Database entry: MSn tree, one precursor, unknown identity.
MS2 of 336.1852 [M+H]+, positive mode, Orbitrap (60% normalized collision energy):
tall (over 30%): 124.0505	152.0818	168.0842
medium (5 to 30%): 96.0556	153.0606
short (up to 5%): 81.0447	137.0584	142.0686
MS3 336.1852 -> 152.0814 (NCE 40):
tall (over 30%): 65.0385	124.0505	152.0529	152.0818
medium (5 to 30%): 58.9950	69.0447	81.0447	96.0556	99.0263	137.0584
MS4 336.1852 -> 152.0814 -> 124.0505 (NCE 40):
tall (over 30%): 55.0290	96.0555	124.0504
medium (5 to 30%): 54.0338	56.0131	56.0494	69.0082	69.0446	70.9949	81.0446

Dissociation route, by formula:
C16H26N5OS+ -(C9H16N2S)-> C7H10N3O+ -(C2H4)-> C5H6N3O+
{"formula": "C16H25N5OS", "smiles": "CCc1cc(NC(=O)NC(C)c2nc(C(C)(C)C)cs2)n(C)n1"}
